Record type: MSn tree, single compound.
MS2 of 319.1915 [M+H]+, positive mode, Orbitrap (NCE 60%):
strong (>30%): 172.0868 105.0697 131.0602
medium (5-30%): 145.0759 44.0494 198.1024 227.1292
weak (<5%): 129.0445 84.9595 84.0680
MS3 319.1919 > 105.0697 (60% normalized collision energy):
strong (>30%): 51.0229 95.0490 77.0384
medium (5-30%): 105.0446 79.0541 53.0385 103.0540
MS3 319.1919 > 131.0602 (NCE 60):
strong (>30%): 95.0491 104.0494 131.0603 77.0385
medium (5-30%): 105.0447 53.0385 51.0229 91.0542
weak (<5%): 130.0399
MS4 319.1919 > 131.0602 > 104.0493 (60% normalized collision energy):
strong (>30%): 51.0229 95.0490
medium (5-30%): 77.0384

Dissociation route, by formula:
C20H23N4+ -(C12H14N4)-> C8H9+
C20H23N4+ -(C12H16N2)-> C8H7N2+ -(CHN)-> C7H6N+
Predicted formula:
C20H22N4
In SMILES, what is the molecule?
c1ccc(CCN2CCN(c3ncnc4ccccc34)CC2)cc1
